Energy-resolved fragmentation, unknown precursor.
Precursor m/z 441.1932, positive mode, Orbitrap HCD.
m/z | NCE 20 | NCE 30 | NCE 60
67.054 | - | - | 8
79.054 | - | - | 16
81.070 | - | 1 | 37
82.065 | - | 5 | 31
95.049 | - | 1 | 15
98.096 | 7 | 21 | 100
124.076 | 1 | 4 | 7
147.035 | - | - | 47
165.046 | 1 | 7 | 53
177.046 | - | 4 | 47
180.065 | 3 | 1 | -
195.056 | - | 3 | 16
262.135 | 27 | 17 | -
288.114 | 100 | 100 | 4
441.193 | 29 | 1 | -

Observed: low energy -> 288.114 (C15H15FN3O2+) base peak; high energy -> 98.096 (C6H12N+) base peak.
{"adduct": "[M+H]+", "fragments": "288.114 C15H15FN3O2+; 262.135 C14H17FN3O+; 177.046 C9H6FN2O+; 165.046 C8H6FN2O+; 147.035 C8H4FN2+; 98.096 C6H12N+; 95.049 C6H7O+; 82.065 C5H8N+", "formula": "C23H25FN4O4", "smiles": "COc1ccc(NC(=O)N2CCC(Cn3cnc4cc(F)ccc4c3=O)CC2)c(OC)c1"}
